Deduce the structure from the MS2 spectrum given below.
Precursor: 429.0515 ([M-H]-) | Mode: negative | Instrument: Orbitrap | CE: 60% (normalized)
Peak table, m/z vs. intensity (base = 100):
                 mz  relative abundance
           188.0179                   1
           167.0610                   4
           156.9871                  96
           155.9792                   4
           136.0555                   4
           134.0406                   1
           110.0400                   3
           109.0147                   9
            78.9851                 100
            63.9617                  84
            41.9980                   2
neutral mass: 430.0588
precursor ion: C18H19ClFN2O3S2-
formula: C18H20ClFN2O3S2
rdbe: 9
groups: amide; aniline nitrogen; sulfonamide; thioether; benzene ring; aryl fluoride; aryl chloride
smiles: CS(=O)(=O)N(CC(=O)NCCSCc1cccc(Cl)c1)c1ccc(F)cc1
